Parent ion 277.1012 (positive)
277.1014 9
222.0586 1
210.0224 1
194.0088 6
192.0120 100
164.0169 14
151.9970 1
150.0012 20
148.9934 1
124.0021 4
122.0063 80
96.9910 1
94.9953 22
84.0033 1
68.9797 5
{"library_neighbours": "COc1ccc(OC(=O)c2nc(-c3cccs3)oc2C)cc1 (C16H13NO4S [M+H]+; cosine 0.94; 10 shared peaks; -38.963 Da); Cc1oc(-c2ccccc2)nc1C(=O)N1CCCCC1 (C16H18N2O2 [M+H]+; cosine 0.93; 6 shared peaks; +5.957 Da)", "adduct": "[M+H]+", "formula": "C14H16N2O2S", "groups": "amide, thiophene", "smiles": "N(CC)(C(=O)c1nc(-c2cccs2)oc1C)C1CC1", "instrument": "Bruker timsTOF Pro 2", "collision_energy": "stepped 20/40/60 eV", "ccs": "158.9"}
